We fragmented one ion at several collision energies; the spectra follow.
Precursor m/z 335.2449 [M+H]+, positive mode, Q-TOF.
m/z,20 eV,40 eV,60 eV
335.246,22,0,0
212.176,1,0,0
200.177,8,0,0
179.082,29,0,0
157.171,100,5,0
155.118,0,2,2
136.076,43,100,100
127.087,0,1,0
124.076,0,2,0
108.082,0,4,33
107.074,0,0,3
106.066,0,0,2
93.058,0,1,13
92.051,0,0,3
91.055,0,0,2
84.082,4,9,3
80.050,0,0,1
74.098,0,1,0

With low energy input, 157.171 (C9H21N2+) is the prominent product ion; with high energy input, 136.076 (C8H10NO+) is.
Peak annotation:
179.082 C9H11N2O2+; 157.171 C9H21N2+; 136.076 C8H10NO+; 108.082 C7H10N+; 93.058 C6H7N+
Composition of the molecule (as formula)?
C18H30N4O2
Structure, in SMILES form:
CCN(CC)C1CCN(C(=O)NCc2c(C)cc(C)[nH]c2=O)CC1
